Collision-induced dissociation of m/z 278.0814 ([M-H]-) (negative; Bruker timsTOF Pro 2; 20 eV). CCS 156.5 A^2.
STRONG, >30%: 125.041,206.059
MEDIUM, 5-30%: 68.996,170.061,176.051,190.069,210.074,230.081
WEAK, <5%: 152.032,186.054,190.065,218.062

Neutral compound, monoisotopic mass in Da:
279.0882
Write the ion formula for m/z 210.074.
C11H10F2NO-
The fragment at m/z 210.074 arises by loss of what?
CH2F2O
Which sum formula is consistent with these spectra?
C12H13F4NO2
Molecular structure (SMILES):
Cc1ccc(F)c(OC(C)C(=O)NCC(F)(F)F)c1
